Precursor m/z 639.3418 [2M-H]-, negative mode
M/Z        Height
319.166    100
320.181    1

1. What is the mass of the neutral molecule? 320.1736
2. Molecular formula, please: C17H24N2O4
3. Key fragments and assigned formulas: 319.166 C17H23N2O4-
4. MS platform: Bruker timsTOF Pro 2
5. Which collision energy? 20 eV
6. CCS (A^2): 254.0
